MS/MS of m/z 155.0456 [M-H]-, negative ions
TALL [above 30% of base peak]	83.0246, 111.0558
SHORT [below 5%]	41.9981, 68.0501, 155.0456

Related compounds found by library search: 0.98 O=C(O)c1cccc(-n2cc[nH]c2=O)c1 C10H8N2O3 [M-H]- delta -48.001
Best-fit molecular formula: C6H8N2O3
Please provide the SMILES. CCn1c(C(=O)O)c[nH]c1=O
Instrument: Orbitrap ID-X
Which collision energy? 20% (normalized)
